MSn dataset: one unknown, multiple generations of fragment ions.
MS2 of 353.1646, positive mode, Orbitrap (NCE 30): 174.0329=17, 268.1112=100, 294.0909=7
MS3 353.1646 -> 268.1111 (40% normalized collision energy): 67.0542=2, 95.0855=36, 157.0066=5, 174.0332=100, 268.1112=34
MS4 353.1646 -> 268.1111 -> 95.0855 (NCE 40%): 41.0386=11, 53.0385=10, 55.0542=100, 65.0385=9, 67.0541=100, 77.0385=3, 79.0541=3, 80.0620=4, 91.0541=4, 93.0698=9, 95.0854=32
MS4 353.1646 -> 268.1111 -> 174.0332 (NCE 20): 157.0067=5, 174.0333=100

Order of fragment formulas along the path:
C16H25N4O3S+ -(C4H7NO)-> C12H18N3O2S+ -(C5H7N3O2S)-> C7H11+
C16H25N4O3S+ -(C4H7NO)-> C12H18N3O2S+ -(C7H10)-> C5H8N3O2S+
1. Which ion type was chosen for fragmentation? [M+H]+
2. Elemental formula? C16H24N4O3S
3. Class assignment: Monoterpenoids
4. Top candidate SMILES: C1C2CCC(C2)C1Nc1ccncc1S(=O)(=O)NC(=O)NC(C)C
